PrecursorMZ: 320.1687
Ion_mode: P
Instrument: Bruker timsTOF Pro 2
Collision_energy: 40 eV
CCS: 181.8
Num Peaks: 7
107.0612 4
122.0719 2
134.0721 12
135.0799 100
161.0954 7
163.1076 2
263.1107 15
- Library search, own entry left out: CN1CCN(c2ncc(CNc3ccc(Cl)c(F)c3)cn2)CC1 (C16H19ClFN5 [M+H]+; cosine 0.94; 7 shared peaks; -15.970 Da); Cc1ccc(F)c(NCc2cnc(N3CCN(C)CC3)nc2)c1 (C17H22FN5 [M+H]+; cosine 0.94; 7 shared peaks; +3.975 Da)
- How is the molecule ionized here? [M+H]+
- Candidate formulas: C11H25N7S2 (+0.4 ppm), C16H19F2N5 (+1.8 ppm), C13H26ClN5S (+5.3 ppm), C10H22ClN9O (-6.8 ppm); 25 CHNOPSFCl formulas within 10 ppm
- Suggest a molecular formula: C16H19F2N5
- Exercise: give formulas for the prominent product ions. 263.1107 C13H13F2N4+; 135.0799 C7H9N3+; 134.0721 C7H8N3+
- Output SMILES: C1CN(c2ncc(CNc3cc(F)ccc3F)cn2)CCN1C
